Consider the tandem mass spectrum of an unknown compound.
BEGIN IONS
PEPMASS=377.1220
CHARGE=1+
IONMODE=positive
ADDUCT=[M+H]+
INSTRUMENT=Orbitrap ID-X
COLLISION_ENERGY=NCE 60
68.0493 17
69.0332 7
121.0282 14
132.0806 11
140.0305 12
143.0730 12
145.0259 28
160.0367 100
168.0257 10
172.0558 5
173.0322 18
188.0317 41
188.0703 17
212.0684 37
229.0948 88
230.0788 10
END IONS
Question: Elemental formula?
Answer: C18H15F3N4O2
Question: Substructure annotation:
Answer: amide, benzene ring, trifluoromethyl
Question: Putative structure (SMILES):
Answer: n1nc2ccccc2c(=O)n1CCCC(=O)Nc1ccc(C(F)(F)F)cc1
